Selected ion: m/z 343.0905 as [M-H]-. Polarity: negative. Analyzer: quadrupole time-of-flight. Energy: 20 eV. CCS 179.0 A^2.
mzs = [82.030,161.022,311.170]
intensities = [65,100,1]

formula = C15H15F3N2O4
precursor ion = C15H14F3N2O4-
groups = amide, alcohol, benzene ring, trifluoromethyl
smiles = Cc1cc(C(=O)NCC(O)COc2ccc(C(F)(F)F)cc2)no1
name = N-{2-hydroxy-3-[4-(trifluoromethyl)phenoxy]propyl}-5-methyl-1,2-oxazole-3-carboxamide
